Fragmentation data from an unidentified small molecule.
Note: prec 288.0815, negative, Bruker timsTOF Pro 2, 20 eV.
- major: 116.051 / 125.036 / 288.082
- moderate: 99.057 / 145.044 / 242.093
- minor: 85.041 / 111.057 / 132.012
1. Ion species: [M-H]-
2. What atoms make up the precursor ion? C14H14N3O2S-
3. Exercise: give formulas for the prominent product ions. 145.044 C5H9N2OS-, 125.036 C5H5N2O2-, 116.051 C8H6N-
4. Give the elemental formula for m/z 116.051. C8H6N-
5. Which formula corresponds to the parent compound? C14H15N3O2S
6. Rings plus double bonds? 9
7. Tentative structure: CNC(=O)C1CSCN1C(=O)c1c[nH]c2ccccc12
